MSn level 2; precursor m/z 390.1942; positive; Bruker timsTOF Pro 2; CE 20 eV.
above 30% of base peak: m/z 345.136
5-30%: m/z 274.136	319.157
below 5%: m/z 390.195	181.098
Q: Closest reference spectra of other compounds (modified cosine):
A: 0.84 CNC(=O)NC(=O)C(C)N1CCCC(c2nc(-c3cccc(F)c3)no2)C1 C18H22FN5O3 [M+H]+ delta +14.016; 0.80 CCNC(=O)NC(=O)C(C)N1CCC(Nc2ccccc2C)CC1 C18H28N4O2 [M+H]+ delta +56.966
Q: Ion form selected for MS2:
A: [M+H]+
Q: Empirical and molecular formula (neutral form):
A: C19H24FN5O3
Q: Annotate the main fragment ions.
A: 345.136 C17H18FN4O3+; 319.157 C16H20FN4O2+; 274.136 C15H17FN3O+
Q: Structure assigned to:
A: 3-ethyl-1-(2-{3-[3-(4-fluorophenyl)-1,2,4-oxadiazol-5-yl]piperidin-1-yl}propanoyl)urea
Q: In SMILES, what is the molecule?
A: CCNC(=O)NC(=O)C(C)N1CCCC(c2nc(-c3ccc(F)cc3)no2)C1
